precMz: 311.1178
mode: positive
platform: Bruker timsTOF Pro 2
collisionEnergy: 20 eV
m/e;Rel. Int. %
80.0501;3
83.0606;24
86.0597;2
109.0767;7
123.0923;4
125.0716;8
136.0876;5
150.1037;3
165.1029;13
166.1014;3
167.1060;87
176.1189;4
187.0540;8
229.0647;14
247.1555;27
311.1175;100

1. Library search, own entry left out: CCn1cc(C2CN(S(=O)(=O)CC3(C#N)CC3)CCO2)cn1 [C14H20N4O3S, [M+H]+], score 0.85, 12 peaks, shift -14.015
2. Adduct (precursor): [M+H]+
3. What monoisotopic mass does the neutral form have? 310.1100
4. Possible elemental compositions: C13H15F5N2O (+0.2 ppm), C13H18N4O3S (+1.8 ppm), C14H11FN8 (+4.7 ppm), C20H19ClO (-6.2 ppm); 46 CHNOPSFCl formulas within 10 ppm
5. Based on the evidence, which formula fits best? C13H18N4O3S
6. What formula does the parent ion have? C13H19N4O3S+
7. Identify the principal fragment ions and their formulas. 229.0647 C9H13N2O3S+, 187.0540 C7H11N2O2S+, 125.0716 C6H9N2O+, 109.0767 C6H9N2+, 83.0606 C4H7N2+
8. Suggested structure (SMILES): Cn1cc(C2CN(S(=O)(=O)CC3(C#N)CC3)CCO2)cn1
9. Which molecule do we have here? 1-({[2-(1-methyl-1H-pyrazol-4-yl)morpholin-4-yl]sulfonyl}methyl)cyclopropane-1-carbonitrile
